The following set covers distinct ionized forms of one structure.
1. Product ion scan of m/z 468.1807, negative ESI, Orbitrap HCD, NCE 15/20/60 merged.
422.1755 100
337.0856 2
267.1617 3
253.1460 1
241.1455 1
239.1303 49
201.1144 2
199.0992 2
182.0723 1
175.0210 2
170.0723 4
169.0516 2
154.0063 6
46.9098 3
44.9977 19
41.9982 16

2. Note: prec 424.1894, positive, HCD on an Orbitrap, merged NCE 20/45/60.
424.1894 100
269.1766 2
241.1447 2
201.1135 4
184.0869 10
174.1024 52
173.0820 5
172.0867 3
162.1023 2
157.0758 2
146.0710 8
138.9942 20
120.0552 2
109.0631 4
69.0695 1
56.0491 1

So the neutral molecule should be 423.1825 from 468.1807 as [M+HCOO]-; 423.1821 from 424.1894 as [M+H]+.
- Elemental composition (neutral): C23H26ClN5O
- Assign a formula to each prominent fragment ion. from the [M+H]+ precursor, 184.0869 C11H10N3+; 174.1024 C10H12N3+; 173.0820 C9H9N4+; 146.0710 C8H8N3+; 138.9942 C7H4ClO+
- Structure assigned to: 1-(2-CHLOROBENZOYL)-N-CYCLOPENTYL-1'H-SPIRO[PIPERIDINE-4,2'-PYRIDO[2,3-B]PYRAZIN]-3'-AMINE
- SMILES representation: O=C(c1ccccc1Cl)N1CCC2(CC1)Nc1cccnc1N=C2NC1CCCC1
